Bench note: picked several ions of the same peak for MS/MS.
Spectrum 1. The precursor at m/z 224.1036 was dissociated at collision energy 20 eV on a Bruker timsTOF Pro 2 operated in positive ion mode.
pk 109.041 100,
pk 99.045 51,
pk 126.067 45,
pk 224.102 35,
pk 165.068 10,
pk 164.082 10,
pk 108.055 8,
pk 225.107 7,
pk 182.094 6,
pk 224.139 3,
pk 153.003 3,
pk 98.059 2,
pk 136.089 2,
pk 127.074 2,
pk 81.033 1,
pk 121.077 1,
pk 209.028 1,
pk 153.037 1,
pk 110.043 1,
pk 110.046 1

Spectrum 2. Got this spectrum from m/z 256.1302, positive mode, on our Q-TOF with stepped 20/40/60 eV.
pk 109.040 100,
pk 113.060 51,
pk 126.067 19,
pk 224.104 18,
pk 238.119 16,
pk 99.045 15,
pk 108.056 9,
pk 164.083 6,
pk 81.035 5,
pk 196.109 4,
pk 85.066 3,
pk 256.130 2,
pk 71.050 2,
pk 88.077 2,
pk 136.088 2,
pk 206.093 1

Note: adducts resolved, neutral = 255.1225 from 224.1036 as [M+H-CH3OH]+; 255.1229 from 256.1302 as [M+H]+.
FORMULA: C11H17N3O4
FRAGMENTS: from the [M+H-CH3OH]+ precursor, 165.068 C8H9N2O2+, 164.082 C8H10N3O+, 126.067 C5H8N3O+, 109.041 C5H5N2O+, 99.045 C5H7O2+
SMILES: COCC(C)(CC(=O)O)NC(=O)c1cc(C)[nH]n1
NAME: 4-methoxy-3-methyl-3-[(5-methyl-1H-pyrazol-3-yl)formamido]butanoic acid
